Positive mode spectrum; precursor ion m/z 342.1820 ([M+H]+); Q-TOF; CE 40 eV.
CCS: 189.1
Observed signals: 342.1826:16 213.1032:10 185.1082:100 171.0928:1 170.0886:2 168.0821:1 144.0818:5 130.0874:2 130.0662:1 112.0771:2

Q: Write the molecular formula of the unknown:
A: C19H23N3O3
Q: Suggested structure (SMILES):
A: Cc1nn(-c2ccccc2)c(C)c1CC(=O)N1CCC(C(=O)O)CC1
